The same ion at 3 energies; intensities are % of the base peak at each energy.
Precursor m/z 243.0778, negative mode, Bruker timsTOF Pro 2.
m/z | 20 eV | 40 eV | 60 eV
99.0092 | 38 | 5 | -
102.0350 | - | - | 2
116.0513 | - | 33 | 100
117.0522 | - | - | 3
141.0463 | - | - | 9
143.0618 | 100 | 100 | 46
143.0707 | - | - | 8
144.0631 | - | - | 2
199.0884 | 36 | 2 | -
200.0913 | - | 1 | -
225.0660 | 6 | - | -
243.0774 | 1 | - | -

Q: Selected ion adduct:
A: [M-H]-
Q: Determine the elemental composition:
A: C13H12N2O3
Q: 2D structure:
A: O=C(O)CCC(=O)Nc1cnc2ccccc2c1
Q: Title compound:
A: 3-[(quinolin-3-yl)carbamoyl]propanoic acid
